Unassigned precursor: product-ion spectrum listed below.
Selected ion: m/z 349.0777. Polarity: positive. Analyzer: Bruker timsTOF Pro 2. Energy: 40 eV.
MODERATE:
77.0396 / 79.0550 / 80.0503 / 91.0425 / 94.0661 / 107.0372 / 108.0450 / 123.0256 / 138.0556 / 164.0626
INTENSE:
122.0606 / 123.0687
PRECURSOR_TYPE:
[M+H]+
Neutral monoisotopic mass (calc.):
348.0692
What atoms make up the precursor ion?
C15H14FN4O3S+
Give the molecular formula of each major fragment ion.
164.0626 C8H7FN3+; 122.0606 C7H8NO+
Q: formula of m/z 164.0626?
C8H7FN3+
Neutral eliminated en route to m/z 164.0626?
C7H7NO3S
Anyone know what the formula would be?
C15H13FN4O3S
Functional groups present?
methoxy; benzene ring; pyridine; aryl fluoride
Top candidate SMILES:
COc1cccc(CS(=O)(=O)c2nnc(-c3ccccc3F)[nH]2)n1
Compound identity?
2-({[5-(2-fluorophenyl)-4H-1,2,4-triazol-3-yl]sulfonyl}methyl)-6-methoxypyridine
